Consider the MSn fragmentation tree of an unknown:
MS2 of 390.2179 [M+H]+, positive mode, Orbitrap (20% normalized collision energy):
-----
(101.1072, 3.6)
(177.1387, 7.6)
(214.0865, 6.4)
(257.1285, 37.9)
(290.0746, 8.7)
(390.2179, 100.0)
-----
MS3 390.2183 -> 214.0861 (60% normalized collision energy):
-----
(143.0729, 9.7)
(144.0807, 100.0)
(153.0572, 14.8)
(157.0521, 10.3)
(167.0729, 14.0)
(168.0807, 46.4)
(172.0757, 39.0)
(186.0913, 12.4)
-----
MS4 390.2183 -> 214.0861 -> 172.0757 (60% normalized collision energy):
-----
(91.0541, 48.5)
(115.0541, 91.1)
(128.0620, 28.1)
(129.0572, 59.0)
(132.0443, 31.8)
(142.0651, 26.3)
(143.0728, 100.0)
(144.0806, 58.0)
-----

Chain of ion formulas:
C24H28N3O2+ -(C11H16N2)-> C13H12NO2+ -(C2H2O)-> C11H10NO+
What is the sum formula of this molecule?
C24H27N3O2
Structure, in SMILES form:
c1c(CCC(=O)NCCN2CCc3ccccc3C2)c(=O)[nH]c2cc(C)ccc12
Which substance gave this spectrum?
3-(2-HYDROXY-7-METHYLQUINOLIN-3-YL)-N-[2-(1,2,3,4-TETRAHYDROISOQUINOLIN-2-YL)ETHYL]PROPANAMIDE
